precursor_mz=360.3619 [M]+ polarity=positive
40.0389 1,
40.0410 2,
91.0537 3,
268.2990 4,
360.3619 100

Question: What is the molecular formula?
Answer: C25H46N+
Question: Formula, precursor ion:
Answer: C25H46N+
Question: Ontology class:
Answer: Benzenoids > Benzene and substituted derivatives > Phenylmethylamines
Question: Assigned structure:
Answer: CCCCCCCCCCCCCCCC[N+](C)(C)Cc1ccccc1
Question: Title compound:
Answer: Cetalkonium
Question: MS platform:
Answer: Orbitrap ID-X
Question: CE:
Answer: NCE 20%
